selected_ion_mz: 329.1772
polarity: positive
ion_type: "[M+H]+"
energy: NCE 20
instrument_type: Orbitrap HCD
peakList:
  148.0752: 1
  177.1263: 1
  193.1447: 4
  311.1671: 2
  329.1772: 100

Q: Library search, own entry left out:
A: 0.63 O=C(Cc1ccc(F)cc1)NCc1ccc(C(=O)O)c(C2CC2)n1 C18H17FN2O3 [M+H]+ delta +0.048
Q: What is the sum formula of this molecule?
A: C18H21FN4O
Q: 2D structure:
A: Cc1cc(N2CCCC2)nc(CNC(=O)Cc2ccc(F)cc2)n1
